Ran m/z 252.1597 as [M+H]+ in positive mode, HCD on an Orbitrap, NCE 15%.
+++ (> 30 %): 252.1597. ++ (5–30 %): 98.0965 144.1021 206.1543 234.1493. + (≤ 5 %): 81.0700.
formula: C14H21NO3
fragments: 234.1493 C14H20NO2+, 206.1543 C13H20NO+, 144.1021 C7H14NO2+
smiles: CC1(C(=O)O)CCCN(C(=O)C2CC=CCC2)C1
